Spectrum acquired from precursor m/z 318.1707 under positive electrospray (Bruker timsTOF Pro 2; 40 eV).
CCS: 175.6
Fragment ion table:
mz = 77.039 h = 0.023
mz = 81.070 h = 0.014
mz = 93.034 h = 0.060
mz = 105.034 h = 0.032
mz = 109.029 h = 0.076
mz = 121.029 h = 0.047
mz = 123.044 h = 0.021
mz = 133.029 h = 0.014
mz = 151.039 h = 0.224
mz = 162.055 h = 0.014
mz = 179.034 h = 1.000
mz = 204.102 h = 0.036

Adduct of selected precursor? [M+H]+. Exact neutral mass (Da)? 317.1627. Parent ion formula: C18H24NO4+. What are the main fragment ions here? 179.034 C9H7O4+, 151.039 C8H7O3+, 93.034 C6H5O+. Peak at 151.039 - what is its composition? C8H7O3+. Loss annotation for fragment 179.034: C9H17N. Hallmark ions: 105.034 = benzoyl; 77.039 = phenyl. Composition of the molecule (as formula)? C18H23NO4. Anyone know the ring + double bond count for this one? 8. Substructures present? carboxylic acid; amide; benzene ring; piperidine. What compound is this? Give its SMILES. CC=CCC1CCCN(C(=O)c2cccc(OCC(=O)O)c2)C1.
